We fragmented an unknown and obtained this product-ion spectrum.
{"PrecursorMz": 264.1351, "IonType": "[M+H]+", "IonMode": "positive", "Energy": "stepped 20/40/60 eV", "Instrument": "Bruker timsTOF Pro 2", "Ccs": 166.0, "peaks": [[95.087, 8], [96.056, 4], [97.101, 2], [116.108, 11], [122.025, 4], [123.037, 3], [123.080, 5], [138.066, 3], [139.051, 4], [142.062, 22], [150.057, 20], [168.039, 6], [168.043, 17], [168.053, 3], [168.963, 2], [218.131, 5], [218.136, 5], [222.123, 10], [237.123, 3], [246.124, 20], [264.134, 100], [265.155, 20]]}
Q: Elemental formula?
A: C13H17N3O3
Q: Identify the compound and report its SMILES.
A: O=C(O)Cn1ccc(NC(=O)C2C3CCCCC32)n1
Q: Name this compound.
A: 2-(3-{bicyclo[4.1.0]heptane-7-amido}-1H-pyrazol-1-yl)acetic acid
